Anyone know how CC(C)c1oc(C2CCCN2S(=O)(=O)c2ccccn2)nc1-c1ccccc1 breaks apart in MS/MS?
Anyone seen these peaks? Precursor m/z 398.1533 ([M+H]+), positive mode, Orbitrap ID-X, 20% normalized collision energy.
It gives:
strong (>30%): 147.0917 255.1495 398.1535
medium (5-30%): 211.0539 240.1387
weak (<5%): 188.1072 256.1576
